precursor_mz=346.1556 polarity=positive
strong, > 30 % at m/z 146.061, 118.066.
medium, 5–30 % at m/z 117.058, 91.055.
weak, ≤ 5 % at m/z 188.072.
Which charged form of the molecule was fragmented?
[M+H]+
From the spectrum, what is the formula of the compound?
C21H19N3O2
Annotated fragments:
146.061 C9H8NO+, 118.066 C8H8N+, 117.058 C8H7N+
What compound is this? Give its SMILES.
CC(=O)N1CCc2cc(C(=O)Nc3cccc4ccc(C)nc34)ccc21
Instrument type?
Bruker timsTOF Pro 2
Collision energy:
60 eV
CCS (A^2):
186.9
